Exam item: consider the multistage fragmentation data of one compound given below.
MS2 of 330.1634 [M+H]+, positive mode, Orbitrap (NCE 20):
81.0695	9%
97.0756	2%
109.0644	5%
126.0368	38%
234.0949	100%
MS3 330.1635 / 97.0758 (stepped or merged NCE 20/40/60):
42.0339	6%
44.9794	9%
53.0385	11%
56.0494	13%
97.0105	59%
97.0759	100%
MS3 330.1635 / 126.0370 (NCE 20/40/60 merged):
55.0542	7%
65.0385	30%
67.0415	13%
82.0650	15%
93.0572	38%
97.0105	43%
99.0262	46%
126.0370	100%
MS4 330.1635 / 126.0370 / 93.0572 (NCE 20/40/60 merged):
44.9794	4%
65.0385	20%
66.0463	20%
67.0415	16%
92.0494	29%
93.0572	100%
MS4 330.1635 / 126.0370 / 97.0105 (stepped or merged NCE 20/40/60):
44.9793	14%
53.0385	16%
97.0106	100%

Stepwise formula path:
C18H24N3OS+, minus C13H15NOS gives C5H9N2+
C18H24N3OS+, minus C12H16N2O gives C6H8NS+, minus HS gives C6H7N+
C18H24N3OS+, minus C12H16N2O gives C6H8NS+, minus CH3N gives C5H5S+
Formula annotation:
C18H23N3OS
Structure, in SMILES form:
c1(C)cc(C)nn1C(CNC(=O)C1CC=CCC1)c1cccs1
